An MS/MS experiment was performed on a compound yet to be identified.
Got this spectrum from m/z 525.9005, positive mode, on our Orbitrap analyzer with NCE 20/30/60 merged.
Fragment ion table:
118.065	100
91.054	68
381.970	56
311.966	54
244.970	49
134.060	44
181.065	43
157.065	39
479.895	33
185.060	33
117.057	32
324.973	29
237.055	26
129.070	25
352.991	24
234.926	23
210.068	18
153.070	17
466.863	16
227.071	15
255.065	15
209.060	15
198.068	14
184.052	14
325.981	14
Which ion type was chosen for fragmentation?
[M+H]+
MS2 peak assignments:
479.895 C14H12I2NO2+; 381.970 C15H11IO4+; 311.966 C12H9IO2+; 244.970 C8H8IN+; 134.060 C8H8NO+; 118.065 C8H8N+; 117.057 C8H7N+; 91.054 C7H7+
Best-fit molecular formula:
C15H13I2NO4
Equivalents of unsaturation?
9
Class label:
Organic acids and derivatives > Carboxylic acids and derivatives > Amino acids, peptides, and analogues
Annotated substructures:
carboxylic acid; phenol; primary amine; benzene ring
Q: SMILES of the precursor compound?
NC(Cc1ccc(Oc2ccc(O)c(I)c2)c(I)c1)C(=O)O
Name:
3,3'-Diiodo-L-thyronine
